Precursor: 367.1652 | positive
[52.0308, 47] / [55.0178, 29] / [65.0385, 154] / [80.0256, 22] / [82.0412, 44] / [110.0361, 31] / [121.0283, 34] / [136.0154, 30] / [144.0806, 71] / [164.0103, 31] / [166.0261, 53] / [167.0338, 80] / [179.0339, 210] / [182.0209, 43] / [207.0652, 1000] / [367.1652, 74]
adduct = [M+H]+
neutral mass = 366.1580
formula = C21H22N2O4
precursor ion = C21H23N2O4+
fragments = 207.0652 C11H11O4+; 179.0339 C9H7O4+; 167.0338 C8H7O4+; 166.0261 C8H6O4+; 144.0806 C10H10N+
class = Organoheterocyclic compounds > Indoles and derivatives
smiles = COc1cc2c(cc1C(=O)NCCc1c[nH]c3ccccc13)OCCCO2
instrument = Orbitrap ID-X, MSn scans merged into one pseudo-MS2
collision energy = NCE 20/30/40/60 merged
